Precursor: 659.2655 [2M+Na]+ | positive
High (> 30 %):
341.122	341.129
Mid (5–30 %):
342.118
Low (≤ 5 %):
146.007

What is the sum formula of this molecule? C17H19FN2O3. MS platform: Bruker timsTOF Pro 2. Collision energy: 40 eV. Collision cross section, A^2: 238.0.
